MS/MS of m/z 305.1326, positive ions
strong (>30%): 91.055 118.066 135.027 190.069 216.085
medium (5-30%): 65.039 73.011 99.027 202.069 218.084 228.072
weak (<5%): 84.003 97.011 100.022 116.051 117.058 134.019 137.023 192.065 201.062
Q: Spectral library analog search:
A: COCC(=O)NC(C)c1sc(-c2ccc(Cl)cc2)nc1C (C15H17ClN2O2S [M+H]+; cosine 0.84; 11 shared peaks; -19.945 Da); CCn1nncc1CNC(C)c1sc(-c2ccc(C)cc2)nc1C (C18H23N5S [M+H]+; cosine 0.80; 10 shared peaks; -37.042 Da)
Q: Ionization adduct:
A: [M+H]+
Q: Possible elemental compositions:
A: C16H20N2O2S (+2.5 ppm), C15H25ClO2S (-3.5 ppm), C10H23Cl2FN4O (+6.7 ppm), C9H17FN8OS (+7.6 ppm), C7H19F2N6O3P (+9.5 ppm); 42 CHNOPSFCl formulas within 10 ppm
Q: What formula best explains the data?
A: C16H20N2O2S
Q: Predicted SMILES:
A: N(C(=O)COC)C(C)c1sc(-c2ccc(C)cc2)nc1C
Q: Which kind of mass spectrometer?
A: Bruker timsTOF Pro 2
Q: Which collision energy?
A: 60 eV
Q: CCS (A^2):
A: 176.1
